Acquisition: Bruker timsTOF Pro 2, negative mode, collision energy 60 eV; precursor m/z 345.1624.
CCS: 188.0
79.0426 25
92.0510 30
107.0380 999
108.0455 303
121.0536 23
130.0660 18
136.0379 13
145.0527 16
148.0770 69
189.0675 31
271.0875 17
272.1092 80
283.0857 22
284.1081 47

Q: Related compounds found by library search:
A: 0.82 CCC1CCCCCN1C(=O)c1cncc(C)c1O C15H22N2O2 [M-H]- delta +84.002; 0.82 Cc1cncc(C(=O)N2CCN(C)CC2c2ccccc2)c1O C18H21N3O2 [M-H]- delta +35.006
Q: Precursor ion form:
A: [M-H]-
Q: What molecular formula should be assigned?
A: C22H22N2O2
Q: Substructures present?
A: amide; benzene ring; pyridine
Q: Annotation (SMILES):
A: Cc1cc(=O)c(C(=O)N(C2CC2)C(C)c2ccc3ccccc3c2)c[nH]1
